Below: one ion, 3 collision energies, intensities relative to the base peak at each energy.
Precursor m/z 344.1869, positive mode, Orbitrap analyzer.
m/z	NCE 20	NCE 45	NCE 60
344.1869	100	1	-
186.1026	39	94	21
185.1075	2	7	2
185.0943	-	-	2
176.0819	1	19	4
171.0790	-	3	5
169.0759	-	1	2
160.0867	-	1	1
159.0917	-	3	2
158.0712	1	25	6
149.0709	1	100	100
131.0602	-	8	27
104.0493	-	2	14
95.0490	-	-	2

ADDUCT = [M+H]+
FRAGMENTS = 186.1026 C11H12N3+, 158.0712 C9H8N3+, 131.0602 C8H7N2+, 104.0493 C7H6N+
FORMULA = C21H21N5
SMILES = c1(C)cc(C)c(C#N)c(N2CC(n3c(C4CC4)nc4ccccc43)C2)n1
